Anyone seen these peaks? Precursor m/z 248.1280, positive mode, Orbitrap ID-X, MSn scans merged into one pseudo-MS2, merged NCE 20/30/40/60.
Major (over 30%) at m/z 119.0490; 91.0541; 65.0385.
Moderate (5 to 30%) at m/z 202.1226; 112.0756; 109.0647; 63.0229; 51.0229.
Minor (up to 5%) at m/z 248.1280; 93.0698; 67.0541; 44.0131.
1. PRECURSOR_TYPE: [M+H]+
2. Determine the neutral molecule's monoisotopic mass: 247.1208
3. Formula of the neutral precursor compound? C14H17NO3
4. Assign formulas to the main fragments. 119.0490 C8H7O+, 91.0541 C7H7+, 65.0385 C5H5+
5. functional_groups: carboxylic acid; amide; benzene ring
6. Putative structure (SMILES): Cc1cccc(C(=O)NC2CCC(C(=O)O)C2)c1
